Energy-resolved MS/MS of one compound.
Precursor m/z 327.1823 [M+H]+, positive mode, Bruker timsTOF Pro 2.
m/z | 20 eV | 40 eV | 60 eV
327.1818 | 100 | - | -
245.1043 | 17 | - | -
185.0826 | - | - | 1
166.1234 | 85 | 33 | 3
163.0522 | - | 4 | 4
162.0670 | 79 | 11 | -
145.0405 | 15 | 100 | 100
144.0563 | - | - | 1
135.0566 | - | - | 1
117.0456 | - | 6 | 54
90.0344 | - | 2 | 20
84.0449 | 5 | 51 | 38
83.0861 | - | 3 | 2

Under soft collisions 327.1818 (C18H23N4O2+) leads; under hard collisions 145.0405 (C8H5N2O+) leads.
Which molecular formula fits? C18H22N4O2. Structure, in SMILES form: O=C(NC1CC(=O)N(C2CCCCC2)C1)c1cn2ccccc2n1.
